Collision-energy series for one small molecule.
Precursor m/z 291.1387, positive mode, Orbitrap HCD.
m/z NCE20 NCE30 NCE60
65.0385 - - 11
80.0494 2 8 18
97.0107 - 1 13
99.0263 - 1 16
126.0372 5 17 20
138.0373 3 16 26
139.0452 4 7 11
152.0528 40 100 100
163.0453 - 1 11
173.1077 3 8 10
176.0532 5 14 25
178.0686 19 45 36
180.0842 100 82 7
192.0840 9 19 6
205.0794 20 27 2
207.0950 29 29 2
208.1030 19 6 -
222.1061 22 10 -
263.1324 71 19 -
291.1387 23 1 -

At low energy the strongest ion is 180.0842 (C10H14NS+), but at high energy 152.0528 (C8H10NS+) outgrows it.
Q: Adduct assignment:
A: [M+H]+
Q: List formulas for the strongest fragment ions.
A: 208.1030 C11H16N2S+, 207.0950 C11H15N2S+, 205.0794 C11H13N2S+, 192.0840 C11H14NS+, 180.0842 C10H14NS+, 178.0686 C10H12NS+, 176.0532 C10H10NS+, 163.0453 C9H9NS+
Q: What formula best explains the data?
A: C13H18N6S
Q: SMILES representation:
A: Cn1nnnc1N1CCCC(c2nc3c(s2)CCC3)C1
